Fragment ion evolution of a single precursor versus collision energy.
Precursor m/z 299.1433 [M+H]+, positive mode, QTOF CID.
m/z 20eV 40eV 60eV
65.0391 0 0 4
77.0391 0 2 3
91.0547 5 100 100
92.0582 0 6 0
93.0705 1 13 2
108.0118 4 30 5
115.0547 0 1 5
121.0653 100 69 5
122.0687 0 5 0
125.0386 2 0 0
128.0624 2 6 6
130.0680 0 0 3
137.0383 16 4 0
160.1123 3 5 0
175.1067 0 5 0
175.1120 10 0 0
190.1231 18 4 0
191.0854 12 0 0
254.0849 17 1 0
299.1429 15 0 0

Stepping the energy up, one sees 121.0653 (C8H9O+) lose its lead to 91.0547 (C7H7+).
Fragments	254.0849 C12H16NO3S+; 191.0854 C7H15N2O2S+; 190.1231 C12H16NO+; 175.1120 C12H15O+; 121.0653 C8H9O+; 108.0118 C2H6NO2S+; 93.0705 C7H9+; 91.0547 C7H7+
Formula	C14H22N2O3S
Smiles	COc1ccccc1CC1CCCN1S(=O)(=O)N(C)C
